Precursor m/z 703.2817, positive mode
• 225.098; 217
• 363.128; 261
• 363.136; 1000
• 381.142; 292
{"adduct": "[2M+Na]+", "formula": "C16H24N2O4S", "instrument": "Bruker timsTOF Pro 2", "collision_energy": "60 eV", "ccs": "285.7"}
